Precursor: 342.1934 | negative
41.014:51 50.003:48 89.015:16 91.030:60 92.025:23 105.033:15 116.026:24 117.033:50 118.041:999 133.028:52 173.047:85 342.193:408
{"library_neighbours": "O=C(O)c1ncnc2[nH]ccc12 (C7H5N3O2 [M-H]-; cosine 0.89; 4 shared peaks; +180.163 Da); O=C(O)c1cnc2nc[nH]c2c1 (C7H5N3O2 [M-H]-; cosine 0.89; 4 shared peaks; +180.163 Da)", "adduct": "[M-H]-", "formula": "C18H25N5O2", "precursor_ion": "C18H24N5O2-", "fragments": "173.047 C8H5N4O-, 118.041 C6H4N3-, 117.033 C6H3N3-", "smiles": "[nH]1cnc2nc(C(=O)NCC3(N4CCCCC4)CCOCC3)ccc12", "instrument": "Orbitrap ID-X, MSn scans merged into one pseudo-MS2", "collision_energy": "NCE 20/40/60 merged"}
